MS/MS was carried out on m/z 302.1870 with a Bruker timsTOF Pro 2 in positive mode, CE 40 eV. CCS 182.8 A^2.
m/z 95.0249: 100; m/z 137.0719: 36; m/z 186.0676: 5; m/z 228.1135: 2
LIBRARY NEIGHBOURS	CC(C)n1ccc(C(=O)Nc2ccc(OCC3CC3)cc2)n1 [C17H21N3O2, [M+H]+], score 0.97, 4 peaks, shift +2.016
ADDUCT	[M+H]+
FORMULA	C17H23N3O2
FRAGMENTS	186.0676 C10H8N3O+, 137.0719 C7H9N2O+, 95.0249 C4H3N2O+
SMILES	CCC(C)Oc1ccc(NC(=O)c2ccn(C(C)C)n2)cc1
